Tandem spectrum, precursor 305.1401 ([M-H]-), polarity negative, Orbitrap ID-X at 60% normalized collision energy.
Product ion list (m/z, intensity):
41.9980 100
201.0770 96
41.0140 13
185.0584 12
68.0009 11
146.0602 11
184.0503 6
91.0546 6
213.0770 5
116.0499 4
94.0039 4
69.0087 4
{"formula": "C18H18N4O", "smiles": "c1(=O)nc(NCCc2ccccc2)[nH]nc1Cc1ccccc1", "name": "6-benzyl-3-(phenethylamino)-1,2,4-triazin-5(4H)-one"}
